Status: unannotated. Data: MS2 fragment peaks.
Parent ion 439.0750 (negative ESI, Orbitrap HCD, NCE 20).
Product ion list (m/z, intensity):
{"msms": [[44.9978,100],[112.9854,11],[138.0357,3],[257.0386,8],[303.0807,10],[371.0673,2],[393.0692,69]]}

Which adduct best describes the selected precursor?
[M+HCOO]-
Which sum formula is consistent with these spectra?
C19H14F4N2OS
Structure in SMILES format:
O=C(NCCc1csc(-c2ccc(C(F)(F)F)cc2)n1)c1ccc(F)cc1
